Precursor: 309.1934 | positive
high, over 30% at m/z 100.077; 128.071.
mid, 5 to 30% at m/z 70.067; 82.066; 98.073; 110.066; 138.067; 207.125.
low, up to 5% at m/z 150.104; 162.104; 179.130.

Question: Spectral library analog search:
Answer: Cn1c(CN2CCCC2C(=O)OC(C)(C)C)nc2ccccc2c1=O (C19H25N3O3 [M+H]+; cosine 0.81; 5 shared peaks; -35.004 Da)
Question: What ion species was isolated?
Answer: [M+H]+
Question: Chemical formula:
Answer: C15H24N4O3
Question: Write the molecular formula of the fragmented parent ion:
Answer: C15H25N4O3+
Question: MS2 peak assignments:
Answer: 207.125 C10H15N4O+, 179.130 C9H15N4+, 138.067 C6H8N3O+, 128.071 C6H10NO2+, 100.077 C5H10NO+, 98.073 C4H8N3+, 82.066 C5H8N+, 70.067 C4H8N+
Question: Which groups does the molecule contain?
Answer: carboxylic acid; amide; tertiary amine; pyrrolidine; pyrazole
Question: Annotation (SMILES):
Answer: Cc1cc(NC(=O)CN2CCCC2C(=O)O)n(C(C)(C)C)n1
Question: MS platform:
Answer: Bruker timsTOF Pro 2
Question: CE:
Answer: 40 eV
Question: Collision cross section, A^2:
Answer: 172.4
